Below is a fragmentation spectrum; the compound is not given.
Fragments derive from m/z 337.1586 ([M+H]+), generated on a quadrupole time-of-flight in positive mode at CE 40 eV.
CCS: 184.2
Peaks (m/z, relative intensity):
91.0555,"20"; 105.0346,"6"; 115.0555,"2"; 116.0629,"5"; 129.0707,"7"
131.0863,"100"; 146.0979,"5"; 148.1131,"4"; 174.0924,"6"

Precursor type [M+H]+; M(neutral) = 337.1586 - 1.0073 = 336.1513 Da.
Accurate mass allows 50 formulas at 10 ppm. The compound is C17H24N2O3S (+1.7 ppm, 7 rings plus double bonds).
My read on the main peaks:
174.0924 C11H12NO+, loss of C6H13NO2S
148.1131 C10H14N+, loss of C7H11NO3S
146.0979 C10H12N+, loss of C7H13NO3S
131.0863 C10H11+, loss of C7H14N2O3S
129.0707 C10H9+, loss of C7H16N2O3S
116.0629 C9H8+, loss of C8H17N2O3S
91.0555 C7H7+, loss of C10H18N2O3S; benzyl/tropylium
Fragment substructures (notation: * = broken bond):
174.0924 *C(=O)N1CCC(c2ccccc2)C1
148.1131 *N1CCC(c2ccccc2)C1
146.0979 *N1CCC(c2ccccc2)C1
131.0863 *CCC(C*)c1ccccc1
Confirmed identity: N-[(1,1-dioxo-1lambda6-thian-4-yl)methyl]-3-phenylpyrrolidine-1-carboxamide, C17H24N2O3S, O=S1(=O)CCC(CNC(=O)N2CCC(c3ccccc3)C2)CC1
